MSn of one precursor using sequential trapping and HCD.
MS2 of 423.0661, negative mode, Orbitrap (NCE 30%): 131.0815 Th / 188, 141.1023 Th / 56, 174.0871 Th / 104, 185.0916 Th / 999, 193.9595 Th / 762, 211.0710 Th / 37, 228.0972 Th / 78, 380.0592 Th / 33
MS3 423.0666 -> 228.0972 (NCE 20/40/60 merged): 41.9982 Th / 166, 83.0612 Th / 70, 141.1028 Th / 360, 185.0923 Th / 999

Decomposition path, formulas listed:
C17H20BrN4O4- -(C8H6BrN)-> C9H14N3O4-
{"adduct": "[M-H]-", "formula": "C17H21BrN4O4", "class": "Carboxylic acids and derivatives / Amino acids, peptides, and analogues", "name": "EiM08-12025", "smiles": "C(=O)(CCn1ccc2c(Br)cccc21)NC(CCCNC(N)=O)C(=O)O"}
